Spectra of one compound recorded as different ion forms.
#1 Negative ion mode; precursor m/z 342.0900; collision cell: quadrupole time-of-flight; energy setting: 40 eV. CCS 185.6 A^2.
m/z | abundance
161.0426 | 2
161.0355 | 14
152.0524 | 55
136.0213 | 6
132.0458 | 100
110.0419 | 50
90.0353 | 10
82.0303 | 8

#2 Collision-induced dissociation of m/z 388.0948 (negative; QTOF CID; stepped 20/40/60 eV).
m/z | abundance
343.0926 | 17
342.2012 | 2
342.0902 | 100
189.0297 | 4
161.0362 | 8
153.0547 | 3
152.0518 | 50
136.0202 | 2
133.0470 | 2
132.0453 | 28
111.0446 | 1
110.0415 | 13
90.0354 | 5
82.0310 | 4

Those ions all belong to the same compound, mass 343.0973 from 342.0900 as [M-H]-; 343.0966 from 388.0948 as [M+HCOO]-.
FORMULA: C17H14FN3O4
FRAGMENTS: from the [M-H]- precursor, 161.0355 C8H5N2O2-, 152.0524 C8H7FNO-, 132.0458 C8H6NO-, 110.0419 C6H5FN-, 90.0353 C6H4N-
SMILES: CC(=O)Nc1ccc(F)c(C(=O)Nc2ccc3c(c2)oc(=O)n3C)c1
NAME: 5-acetamido-2-fluoro-N-(3-methyl-2-oxo-2,3-dihydro-1,3-benzoxazol-6-yl)benzamide
